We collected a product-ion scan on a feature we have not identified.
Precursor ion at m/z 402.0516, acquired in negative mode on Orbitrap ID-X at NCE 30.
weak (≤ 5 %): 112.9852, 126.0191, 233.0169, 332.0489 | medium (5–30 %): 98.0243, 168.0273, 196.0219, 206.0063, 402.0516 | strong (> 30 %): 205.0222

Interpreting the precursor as [M-H]- gives M = 402.0516 + 1.0073, i.e. 403.0589 Da.
114 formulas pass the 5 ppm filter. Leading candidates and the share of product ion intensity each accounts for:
C16H10F5N3O4 -0.7 ppm, 100%
C11H16F3N5O4S2 -1.7 ppm, 100%
C17H14F4NO4P -1.9 ppm, 100%
C13H11F6N3O5 -3.5 ppm, 100%
The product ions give C13H11F6N3O5 and C16H10F5N3O4 the same support; formula: C13H11F6N3O5 (-3.5 ppm, RDBE 7).
Fragment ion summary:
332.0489 C12H9F3N3O5-, loss of CHF3
233.0169 C11H3F2N2O2-, loss of C2H7F4NO3
168.0273 C5H5F3NO2-, loss of C8H5F3N2O3
126.0191 C5H4NO3-, loss of C8H6F6N2O2
98.0243 C4H4NO2-, loss of C9H6F6N2O3
Which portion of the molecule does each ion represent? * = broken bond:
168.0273 *C(C)(O)CNC(=O)C(F)(F)F
126.0191 *C(=O)NCC(C)(O)C(*)=O
These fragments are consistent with Topilutamide, C13H11F6N3O5 (CC(O)(CNC(=O)C(F)(F)F)C(=O)Nc1ccc([N+](=O)[O-])c(C(F)(F)F)c1).
